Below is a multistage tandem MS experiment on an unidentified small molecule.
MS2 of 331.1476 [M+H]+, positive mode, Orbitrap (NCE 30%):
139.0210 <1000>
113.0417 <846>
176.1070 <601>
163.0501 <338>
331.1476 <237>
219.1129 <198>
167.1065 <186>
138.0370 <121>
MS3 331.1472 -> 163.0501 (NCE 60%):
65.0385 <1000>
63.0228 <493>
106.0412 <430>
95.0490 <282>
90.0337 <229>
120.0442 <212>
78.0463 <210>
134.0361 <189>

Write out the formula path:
C18H23N2O2S+ -(C10H16S)-> C8H7N2O2+
Question: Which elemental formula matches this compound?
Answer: C18H22N2O2S
Question: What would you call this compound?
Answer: N'-(3-butoxybenzylidene)-4,5-dimethyl-3-thiophenecarbohydrazide
Question: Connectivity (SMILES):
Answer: CCCCOc1cccc(C=NNC(=O)c2csc(C)c2C)c1
